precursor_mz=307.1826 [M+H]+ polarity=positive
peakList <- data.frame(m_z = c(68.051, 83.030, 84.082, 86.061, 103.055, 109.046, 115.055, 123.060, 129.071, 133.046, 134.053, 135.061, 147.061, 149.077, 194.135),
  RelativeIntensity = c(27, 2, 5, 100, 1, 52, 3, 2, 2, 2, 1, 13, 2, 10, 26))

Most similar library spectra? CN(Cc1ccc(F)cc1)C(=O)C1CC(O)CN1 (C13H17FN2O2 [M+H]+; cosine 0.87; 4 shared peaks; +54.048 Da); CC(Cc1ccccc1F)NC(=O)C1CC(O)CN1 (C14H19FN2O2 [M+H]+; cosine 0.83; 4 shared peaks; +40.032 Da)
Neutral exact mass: 306.1744
Candidate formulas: C10H23FN8S (+0.9 ppm), C18H27O2P (+1.5 ppm), C15H28FO3P (-2.2 ppm), C17H23FN2O2 (+3.2 ppm), C14H24F6 (-9.5 ppm); 20 CHNOPSFCl formulas within 10 ppm
Which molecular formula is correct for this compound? C17H23FN2O2
Are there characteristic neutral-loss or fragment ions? 109.046 = fluorobenzyl, 84.082 = tetrahydropyridinium (piperidine type)
Suggested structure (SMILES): c1c(F)cccc1CC1CCN(C(=O)C2CC(O)CN2)CC1
Which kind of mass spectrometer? Bruker timsTOF Pro 2
Which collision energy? 60 eV
Collision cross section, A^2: 179.7
